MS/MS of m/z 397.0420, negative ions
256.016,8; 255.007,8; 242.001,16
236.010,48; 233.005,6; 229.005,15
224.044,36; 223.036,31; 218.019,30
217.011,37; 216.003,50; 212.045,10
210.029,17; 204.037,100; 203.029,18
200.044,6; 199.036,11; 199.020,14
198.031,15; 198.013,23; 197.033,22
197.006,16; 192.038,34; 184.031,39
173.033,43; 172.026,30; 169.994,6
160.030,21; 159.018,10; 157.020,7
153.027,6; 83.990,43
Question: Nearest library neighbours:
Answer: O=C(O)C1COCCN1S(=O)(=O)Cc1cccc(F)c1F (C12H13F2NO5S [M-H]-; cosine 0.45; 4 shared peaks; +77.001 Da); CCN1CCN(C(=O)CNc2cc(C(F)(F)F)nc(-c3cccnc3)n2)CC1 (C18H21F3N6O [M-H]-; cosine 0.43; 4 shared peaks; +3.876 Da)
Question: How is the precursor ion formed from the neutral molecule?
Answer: [M-H]-
Question: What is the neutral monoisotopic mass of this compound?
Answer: 398.0494
Question: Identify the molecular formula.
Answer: C13H14F4N4O2S2
Question: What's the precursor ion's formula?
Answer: C13H13F4N4O2S2-
Question: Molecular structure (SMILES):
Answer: C(CF)CNS(=O)(=O)c1cnc(NCc2nccs2)c(C(F)(F)F)c1
Question: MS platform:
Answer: Bruker timsTOF Pro 2
Question: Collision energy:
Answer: 60 eV
Question: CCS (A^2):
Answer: 181.6
